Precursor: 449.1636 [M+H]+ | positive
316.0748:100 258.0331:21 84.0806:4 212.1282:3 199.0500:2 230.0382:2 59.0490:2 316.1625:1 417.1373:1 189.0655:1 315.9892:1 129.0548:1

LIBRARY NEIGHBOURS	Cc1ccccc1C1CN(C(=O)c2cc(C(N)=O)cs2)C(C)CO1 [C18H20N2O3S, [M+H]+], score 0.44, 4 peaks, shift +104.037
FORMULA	C24H24N4O3S
PRECURSOR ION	C24H25N4O3S+
SMILES	COCCn1c(SCC(=O)N2CCCc3ccccc32)nc2c([nH]c3ccccc32)c1=O
INSTRUMENT	Orbitrap ID-X
COLLISION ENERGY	30% (normalized)
